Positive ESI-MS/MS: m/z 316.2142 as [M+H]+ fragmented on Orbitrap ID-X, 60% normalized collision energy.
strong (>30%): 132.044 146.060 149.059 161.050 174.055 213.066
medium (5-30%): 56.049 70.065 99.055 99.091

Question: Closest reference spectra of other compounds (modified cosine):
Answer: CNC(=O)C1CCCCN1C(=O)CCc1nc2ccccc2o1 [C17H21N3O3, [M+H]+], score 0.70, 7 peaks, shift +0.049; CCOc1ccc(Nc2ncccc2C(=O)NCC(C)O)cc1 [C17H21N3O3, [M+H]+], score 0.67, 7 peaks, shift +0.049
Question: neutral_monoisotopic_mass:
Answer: 315.2059
Question: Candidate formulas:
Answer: C15H30N3O2P (-2.0 ppm), C9H27ClFN9 (+2.3 ppm), C16H30ClN3O (-2.6 ppm), C17H25N5O (+3.2 ppm), C11H27F2N5O3 (-4.0 ppm); 7 CHNOPSFCl formulas within 5 ppm
Question: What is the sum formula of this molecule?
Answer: C17H25N5O
